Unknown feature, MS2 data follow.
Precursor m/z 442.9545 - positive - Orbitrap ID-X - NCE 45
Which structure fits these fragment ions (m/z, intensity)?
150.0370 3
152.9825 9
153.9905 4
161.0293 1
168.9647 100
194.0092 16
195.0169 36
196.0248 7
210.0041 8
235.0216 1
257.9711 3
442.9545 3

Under [M+H]+, neutral M equals 442.9545 - 1.0073 = 441.9472 Da.
Allowing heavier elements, C16H15BrN2O2S3 fits at -1.5 ppm (RDBE 10).
Annotated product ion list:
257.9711 C9H8NO2S3+, loss of C7H8BrN
196.0248 C9H10NS2+, loss of C7H6BrNO2S
195.0169 C9H9NS2+, loss of C7H7BrNO2S
194.0092 C9H8NS2+, loss of C7H8BrNO2S
168.9647 C7H6Br+, loss of C9H10N2O2S3
Portions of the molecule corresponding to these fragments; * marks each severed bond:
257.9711 *S(=O)(=O)c1cc(-c2csc(C)n2)sc1C
196.0248 *c1cc(-c2csc(C)n2)sc1C
195.0169 *c1cc(-c2csc(C)n2)sc1C
194.0092 *c1cc(-c2csc(C)n2)sc1C
Matched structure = N-[(4-bromophenyl)methyl]-2-methyl-5-(2-methyl-1,3-thiazol-4-yl)thiophene-3-sulfonamide, C16H15BrN2O2S3, Cc1nc(-c2cc(S(=O)(=O)NCc3ccc(Br)cc3)c(C)s2)cs1
